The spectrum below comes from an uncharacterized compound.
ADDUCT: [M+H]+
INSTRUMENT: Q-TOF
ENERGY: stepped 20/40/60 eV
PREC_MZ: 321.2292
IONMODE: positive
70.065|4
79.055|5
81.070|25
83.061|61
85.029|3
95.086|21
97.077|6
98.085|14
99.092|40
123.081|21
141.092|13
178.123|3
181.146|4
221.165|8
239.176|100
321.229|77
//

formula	C17H28N4O2
groups	amide, tertiary amine, piperazine, imidazole
smiles	CC1CCC(CCC(=O)N2CCN(C)C(c3nccn3C)C2)O1
name	1-[4-methyl-3-(1-methyl-1H-imidazol-2-yl)piperazin-1-yl]-3-(5-methyloxolan-2-yl)propan-1-one
